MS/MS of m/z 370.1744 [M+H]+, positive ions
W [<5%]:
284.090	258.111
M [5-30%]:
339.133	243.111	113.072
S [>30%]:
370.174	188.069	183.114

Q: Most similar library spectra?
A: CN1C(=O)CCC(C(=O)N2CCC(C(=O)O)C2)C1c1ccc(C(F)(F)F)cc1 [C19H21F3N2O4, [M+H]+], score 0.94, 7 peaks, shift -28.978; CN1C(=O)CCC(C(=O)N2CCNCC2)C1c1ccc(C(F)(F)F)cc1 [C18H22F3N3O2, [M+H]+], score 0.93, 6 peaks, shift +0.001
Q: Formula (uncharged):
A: C18H22F3N3O2
Q: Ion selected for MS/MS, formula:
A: C18H23F3N3O2+
Q: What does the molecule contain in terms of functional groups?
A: amide, lactam, primary amine, benzene ring, pyrrolidine, trifluoromethyl
Q: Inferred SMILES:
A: CN1C(=O)CCC(C(=O)N2CCC(N)C2)C1c1ccc(C(F)(F)F)cc1
Q: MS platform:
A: Bruker timsTOF Pro 2
Q: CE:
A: 20 eV
Q: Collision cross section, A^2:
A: 189.0
